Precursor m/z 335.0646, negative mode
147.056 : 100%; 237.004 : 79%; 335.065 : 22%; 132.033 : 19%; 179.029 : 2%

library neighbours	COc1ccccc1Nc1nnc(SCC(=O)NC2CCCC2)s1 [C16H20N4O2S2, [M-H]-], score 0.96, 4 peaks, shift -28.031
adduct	[M-H]-
formula	C14H16N4O2S2
smiles	COc1ccccc1Nc1nnc(SCC(=O)NC2CC2)s1
instrument	Bruker timsTOF Pro 2
collision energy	20 eV
ccs	179.7
